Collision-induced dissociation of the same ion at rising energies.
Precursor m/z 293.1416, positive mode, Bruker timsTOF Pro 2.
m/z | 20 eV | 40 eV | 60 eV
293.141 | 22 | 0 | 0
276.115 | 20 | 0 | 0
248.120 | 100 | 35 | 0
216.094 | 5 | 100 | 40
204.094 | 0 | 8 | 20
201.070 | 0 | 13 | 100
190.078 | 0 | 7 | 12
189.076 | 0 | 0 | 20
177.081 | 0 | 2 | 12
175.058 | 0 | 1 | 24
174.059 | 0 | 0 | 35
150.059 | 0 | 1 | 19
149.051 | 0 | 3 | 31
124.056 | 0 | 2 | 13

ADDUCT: [M+H]+
FRAGMENTS: 276.115 C14H15FN3O2+, 248.120 C13H15FN3O+, 216.094 C12H11FN3+, 204.094 C11H11FN3+, 190.078 C10H9FN3+, 174.059 C10H7FN2+, 150.059 C8H7FN2+, 149.051 C8H6FN2+
FORMULA: C14H17FN4O2
SMILES: COC1CC(C(N)=O)N(c2nc3c(F)cccc3n2C)C1
